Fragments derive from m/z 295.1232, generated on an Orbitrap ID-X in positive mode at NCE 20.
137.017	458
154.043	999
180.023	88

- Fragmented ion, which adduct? [M+H]+
- Formulas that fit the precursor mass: C8H13F3N8O (-1.8 ppm), C13H24ClO3P (+2.6 ppm), C13H18N4O2S (+3.0 ppm), C12H23ClN2O2S (-3.2 ppm), C12H20ClF5 (-4.9 ppm); 17 CHNOPSFCl formulas within 5 ppm
- Formula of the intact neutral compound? C13H18N4O2S
- Assign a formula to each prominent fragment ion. 180.023 C7H6N3OS+, 154.043 C6H8N3S+, 137.017 C6H5N2S+
- Moieties: alcohol, urea, imidazole, thiazole
- Output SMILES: O=C(NCc1cn2ccsc2n1)NC1CCC(O)CC1
- Name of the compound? 1-(4-hydroxycyclohexyl)-3-({imidazo[2,1-b][1,3]thiazol-6-yl}methyl)urea
